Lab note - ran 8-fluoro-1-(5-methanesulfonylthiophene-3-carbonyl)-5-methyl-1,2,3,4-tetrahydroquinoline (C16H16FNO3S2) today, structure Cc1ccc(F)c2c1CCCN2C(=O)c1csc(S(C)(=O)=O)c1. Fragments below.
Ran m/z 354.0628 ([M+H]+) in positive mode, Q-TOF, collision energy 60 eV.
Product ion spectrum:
- abundant: 81.9873, 109.9826, 188.9683
- less abundant: 68.9795, 130.0657, 138.0725, 164.0512, 190.9645
Ion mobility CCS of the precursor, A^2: 175.5
